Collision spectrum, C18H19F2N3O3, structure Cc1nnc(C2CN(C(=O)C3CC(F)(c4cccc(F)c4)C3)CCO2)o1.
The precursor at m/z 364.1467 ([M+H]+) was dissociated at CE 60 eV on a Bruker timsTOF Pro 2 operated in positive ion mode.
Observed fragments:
INTENSE [> 30 %] at m/z 86.061 [C4H8NO+] / 127.055 [C7H8FO+] / 146.053 / 147.061.
MODERATE [5–30 %] at m/z 85.041 [C3H5N2O+] / 134.053 / 141.067 / 145.046.
FAINT [≤ 5 %] at m/z 72.046 [C3H6NO+] / 99.056 [C4H7N2O+] / 101.040 [C5H6FO+] / 109.046 / 121.046 / 128.083 [C5H10N3O+] / 133.046 / 170.092 [C7H12N3O2+].
